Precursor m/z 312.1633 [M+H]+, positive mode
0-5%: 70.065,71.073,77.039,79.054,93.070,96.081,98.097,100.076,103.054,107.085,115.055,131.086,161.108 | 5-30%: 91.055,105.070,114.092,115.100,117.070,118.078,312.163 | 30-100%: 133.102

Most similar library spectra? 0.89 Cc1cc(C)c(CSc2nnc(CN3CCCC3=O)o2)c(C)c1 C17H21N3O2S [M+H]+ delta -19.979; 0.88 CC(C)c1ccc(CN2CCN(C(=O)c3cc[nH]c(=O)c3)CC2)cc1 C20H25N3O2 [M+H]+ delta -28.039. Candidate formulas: C16H23ClFN3 (-1.4 ppm), C16H25NO3S (+1.6 ppm), C11H20F3N5O2 (-2.8 ppm), C14H22FN5S (-6.3 ppm); 24 CHNOPSFCl formulas within 10 ppm. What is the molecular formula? C16H25NO3S. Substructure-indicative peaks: 77.039 = phenyl. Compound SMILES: Cc1cc(C)c(C)c(S(=O)(=O)N2CC(C)OC(C)C2)c1C. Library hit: 2,6-dimethyl-4-(2,3,5,6-tetramethylbenzenesulfonyl)morpholine. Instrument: Bruker timsTOF Pro 2. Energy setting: 20/40/60 eV combined. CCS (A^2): 168.0.
